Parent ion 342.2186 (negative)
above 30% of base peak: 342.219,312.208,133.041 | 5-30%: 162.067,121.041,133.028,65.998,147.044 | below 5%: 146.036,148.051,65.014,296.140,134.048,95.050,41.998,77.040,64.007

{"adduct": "[M-H]-", "candidate_formulas": "C20H29N3O2 (-0.3 ppm), C11H31FN7O2P (-0.6 ppm), C17H33ClF3N (+1.5 ppm); 11 CHNOPSFCl formulas within 5 ppm", "formula": "C20H29N3O2", "fragments": "312.208 C19H26N3O-; 162.067 C8H8N3O-; 133.041 C7H5N2O-", "groups": "amide, pyrazole", "smiles": "C1C2CC3CC(C2)CC1(CN(C)C(=O)c1cn[nH]c1C1CCOC1)C3", "instrument": "Orbitrap ID-X, MSn scans merged into one pseudo-MS2", "collision_energy": "merged NCE 20/40/60/75"}
